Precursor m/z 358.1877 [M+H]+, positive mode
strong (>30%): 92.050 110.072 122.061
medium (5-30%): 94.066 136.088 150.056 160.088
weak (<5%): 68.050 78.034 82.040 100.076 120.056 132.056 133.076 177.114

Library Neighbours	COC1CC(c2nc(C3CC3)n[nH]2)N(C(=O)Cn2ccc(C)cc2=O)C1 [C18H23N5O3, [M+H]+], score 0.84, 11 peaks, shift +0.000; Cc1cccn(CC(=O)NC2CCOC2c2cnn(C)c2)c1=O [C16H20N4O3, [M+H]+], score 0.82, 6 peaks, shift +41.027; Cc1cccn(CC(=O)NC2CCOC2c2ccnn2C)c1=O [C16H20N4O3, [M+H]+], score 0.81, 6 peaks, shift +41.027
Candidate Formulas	C18H23N5O3 (+0.9 ppm), C16H28N3O4P (-3.7 ppm), C16H20FN9 (-6.0 ppm), C18H23F4N3 (-6.7 ppm), C15H27N5O3S (-8.5 ppm); 46 CHNOPSFCl formulas within 10 ppm
Formula	C18H23N5O3
Fragments	150.056 C8H8NO2+; 122.061 C7H8NO+; 110.072 C5H8N3+; 94.066 C6H8N+; 92.050 C6H6N+
Rdbe	10
Smiles	COC1CC(c2nc(C3CC3)n[nH]2)N(C(=O)Cn2cccc(C)c2=O)C1
Instrument	Bruker timsTOF Pro 2
Collision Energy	60 eV
Ccs	181.7
